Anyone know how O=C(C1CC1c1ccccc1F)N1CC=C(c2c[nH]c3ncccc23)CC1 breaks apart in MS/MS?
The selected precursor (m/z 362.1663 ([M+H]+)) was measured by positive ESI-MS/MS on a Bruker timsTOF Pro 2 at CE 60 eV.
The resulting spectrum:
109.0448 ... 0.18 = C7H6F+; 115.0544 ... 0.20 = C9H7+; 119.0605 ... 0.25 = C7H7N2+
131.0603 ... 0.27; 135.0608 ... 0.22 = C9H8F+; 145.0459 ... 0.38 = C10H6F+
145.0763 ... 0.20 = C9H9N2+; 154.0659 ... 0.14; 155.0624 ... 0.17
156.0686 ... 0.75 = C10H8N2+; 169.0769 ... 0.23; 171.0925 ... 1.00
Ion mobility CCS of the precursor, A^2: 193.2
